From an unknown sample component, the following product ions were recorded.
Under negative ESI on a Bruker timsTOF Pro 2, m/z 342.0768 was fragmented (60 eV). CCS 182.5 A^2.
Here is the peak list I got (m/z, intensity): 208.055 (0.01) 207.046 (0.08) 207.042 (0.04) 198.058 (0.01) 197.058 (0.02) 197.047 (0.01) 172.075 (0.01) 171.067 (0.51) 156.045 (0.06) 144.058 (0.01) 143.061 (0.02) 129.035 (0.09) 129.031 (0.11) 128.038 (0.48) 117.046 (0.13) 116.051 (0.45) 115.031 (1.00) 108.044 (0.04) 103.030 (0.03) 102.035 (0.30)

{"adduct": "[M-H]-", "formula": "C16H14ClN5O2", "smiles": "Cc1ccc(C(=O)Nc2ccc(-c3n[nH]c(C)n3)c(Cl)c2)c(=O)[nH]1"}
